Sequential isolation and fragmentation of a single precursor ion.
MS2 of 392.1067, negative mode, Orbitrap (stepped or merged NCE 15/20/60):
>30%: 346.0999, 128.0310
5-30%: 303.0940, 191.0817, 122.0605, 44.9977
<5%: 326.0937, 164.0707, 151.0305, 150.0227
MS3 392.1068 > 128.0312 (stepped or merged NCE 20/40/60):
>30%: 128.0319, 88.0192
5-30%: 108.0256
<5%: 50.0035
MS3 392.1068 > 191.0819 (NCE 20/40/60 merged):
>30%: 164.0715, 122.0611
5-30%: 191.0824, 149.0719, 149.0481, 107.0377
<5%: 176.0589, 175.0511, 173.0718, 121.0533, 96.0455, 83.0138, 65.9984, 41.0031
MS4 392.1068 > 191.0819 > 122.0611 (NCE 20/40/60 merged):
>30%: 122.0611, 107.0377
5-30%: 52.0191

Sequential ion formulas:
C18H16F2N3O5- -(C8H5F2NO3)-> C10H11N2O2- -(C3H3NO)-> C7H8NO-
Adduct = [M+HCOO]-
Formula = C17H15F2N3O3
Smiles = c1(C)noc(C)c1-c1ccc(CNC(=O)Nc2c(F)cccc2F)o1
